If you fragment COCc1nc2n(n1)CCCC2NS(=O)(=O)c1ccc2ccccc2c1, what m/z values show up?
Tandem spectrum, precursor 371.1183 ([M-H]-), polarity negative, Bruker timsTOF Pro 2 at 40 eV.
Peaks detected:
80.0258	18	C3H2N3-
82.0411	2	C3H4N3-
112.0522	100	C4H6N3O-
127.0553	17	C10H7-
142.0661	17
143.0503	7
179.0936	4	C8H11N4O-
191.0173	23	C10H7O2S-
206.0284	41	C10H8NO2S-
371.1189	10	C18H19N4O3S-
